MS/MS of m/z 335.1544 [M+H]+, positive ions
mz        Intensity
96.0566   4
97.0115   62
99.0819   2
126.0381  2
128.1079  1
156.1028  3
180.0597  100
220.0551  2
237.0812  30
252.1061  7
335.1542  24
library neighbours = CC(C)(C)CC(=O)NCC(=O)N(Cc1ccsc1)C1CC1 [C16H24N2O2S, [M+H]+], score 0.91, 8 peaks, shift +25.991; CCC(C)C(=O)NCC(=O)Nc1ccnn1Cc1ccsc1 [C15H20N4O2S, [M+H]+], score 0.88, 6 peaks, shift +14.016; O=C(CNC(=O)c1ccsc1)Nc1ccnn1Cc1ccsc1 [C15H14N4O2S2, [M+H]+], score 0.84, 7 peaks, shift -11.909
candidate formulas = C16H19F5N2 (+0.8 ppm), C16H22N4O2S (+2.3 ppm), C23H23Cl (-5.1 ppm), C8H18F4N8O2 (-5.3 ppm), C13H20F2N4O4 (+5.6 ppm); 55 CHNOPSFCl formulas within 10 ppm
formula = C16H22N4O2S
smiles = O=C(CC(C)(C)C)NCC(=O)Nc1ccnn1Cc1ccsc1
instrument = Bruker timsTOF Pro 2
collision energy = 20 eV
ccs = 182.4
